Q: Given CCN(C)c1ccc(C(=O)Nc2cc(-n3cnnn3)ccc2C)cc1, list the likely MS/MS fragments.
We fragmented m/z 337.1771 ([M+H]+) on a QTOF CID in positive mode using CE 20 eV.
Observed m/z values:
{"ms2": [[162.092, 100], [309.171, 7], [136.113, 6], [291.160, 4], [134.060, 3]]}
